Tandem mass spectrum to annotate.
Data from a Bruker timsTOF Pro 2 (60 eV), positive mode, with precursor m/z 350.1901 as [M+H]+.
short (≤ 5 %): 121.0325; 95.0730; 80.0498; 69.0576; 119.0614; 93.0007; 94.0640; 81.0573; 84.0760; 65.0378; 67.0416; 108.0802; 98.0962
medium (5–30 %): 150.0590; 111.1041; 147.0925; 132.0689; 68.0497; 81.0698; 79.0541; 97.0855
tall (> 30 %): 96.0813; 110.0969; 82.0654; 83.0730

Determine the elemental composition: C18H27N3O2S
Give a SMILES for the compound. CCc1nc2ccccc2n1C1CCN(CCS(=O)(=O)CC)CC1
